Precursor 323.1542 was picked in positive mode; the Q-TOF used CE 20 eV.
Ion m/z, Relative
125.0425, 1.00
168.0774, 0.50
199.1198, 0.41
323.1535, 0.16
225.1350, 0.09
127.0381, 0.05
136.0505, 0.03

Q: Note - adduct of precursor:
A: [M+H]+
Q: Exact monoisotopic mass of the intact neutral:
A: 322.1463
Q: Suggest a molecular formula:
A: C15H22N4O2S
Q: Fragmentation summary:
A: 225.1350 C10H17N4O2+, 199.1198 C8H15N4O2+, 168.0774 C7H10N3O2+, 136.0505 C6H6N3O+, 125.0425 C7H9S+
Q: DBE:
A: 7
Q: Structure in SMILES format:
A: c1(C(C)N(C)C(=O)Nc2cnn(CCOC)c2)ccc(C)s1
